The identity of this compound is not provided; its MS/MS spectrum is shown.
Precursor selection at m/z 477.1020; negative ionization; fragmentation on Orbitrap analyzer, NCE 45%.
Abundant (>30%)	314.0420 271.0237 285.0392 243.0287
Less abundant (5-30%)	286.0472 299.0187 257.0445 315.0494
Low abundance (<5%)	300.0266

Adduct [M-H]- -> M = 477.1020 + 1.0073 = 478.1093 Da
At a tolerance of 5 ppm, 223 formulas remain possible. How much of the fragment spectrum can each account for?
C19H22N6O5S2 -0.1 ppm, 100%
C21H25F3O5S2 -0.6 ppm, 100%
C21H19N8O2PS +0.7 ppm, 100%
C22H22O12 -3.9 ppm, 100%
Equal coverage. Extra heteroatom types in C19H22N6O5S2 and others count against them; C22H22O12 stands (-3.9 ppm, RDBE 12).
Explaining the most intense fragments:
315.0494 C16H11O7-, loss of an anhydrohexose (C6H10O5)
314.0420 C16H10O7-, loss of C6H11O5
300.0266 C15H8O7-, loss of C7H13O5
299.0187 C15H7O7-, loss of C7H14O5
286.0472 C15H10O6-, loss of C7H11O6
285.0392 C15H9O6-, loss of C7H12O6
271.0237 C14H7O6-, loss of C8H14O6
257.0445 C14H9O5-, loss of C8H12O7
Annotated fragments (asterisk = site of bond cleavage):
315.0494 *Oc1c(-c2ccc(O)c(OC)c2)oc2cc(O)cc(O)c2c1=O
314.0420 *Oc1c(-c2ccc(O)c(OC)c2)oc2cc(O)cc(O)c2c1=O
300.0266 *Oc1cc(-c2oc3cc(O)cc(O)c3c(=O)c2O*)ccc1O
299.0187 *Oc1cc(-c2oc3cc(O)cc(O)c3c(=O)c2O*)ccc1O
We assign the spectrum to isorhamnetin-3-O-glucoside, formula C22H22O12, SMILES COc1cc(-c2oc3cc(O)cc(O)c3c(=O)c2OC2OC(CO)C(O)C(O)C2O)ccc1O.
